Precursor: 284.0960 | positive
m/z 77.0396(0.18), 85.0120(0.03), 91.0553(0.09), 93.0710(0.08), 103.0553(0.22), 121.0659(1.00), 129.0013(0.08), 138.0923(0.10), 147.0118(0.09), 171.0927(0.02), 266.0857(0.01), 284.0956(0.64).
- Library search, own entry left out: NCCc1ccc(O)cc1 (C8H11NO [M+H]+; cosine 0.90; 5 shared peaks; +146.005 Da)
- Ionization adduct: [M+H]+
- Neutral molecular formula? C13H17NO4S
- Assigned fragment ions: 121.0659 C8H9O+, 103.0553 C8H7+, 77.0396 C6H5+
- Lost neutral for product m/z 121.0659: C5H9NO3S
- Degree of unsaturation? 6
- Candidate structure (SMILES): C(Cc1ccccc1O)NC(=O)C1CCS(=O)(=O)C1
- Instrument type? Bruker timsTOF Pro 2
- CE: stepped 20/40/60 eV
- CCS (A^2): 163.3
